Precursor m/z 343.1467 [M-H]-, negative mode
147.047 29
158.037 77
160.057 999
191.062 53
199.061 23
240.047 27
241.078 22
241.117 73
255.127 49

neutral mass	344.1536
formula	C19H21FN2O3
fragments	241.117 C15H14FN2-; 160.057 C10H7FN-
smiles	Cc1nc2cc(F)ccc2cc1C(=O)N1CCCCC1CCC(=O)O
instrument	Bruker timsTOF Pro 2
collision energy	60 eV
ccs	255.6
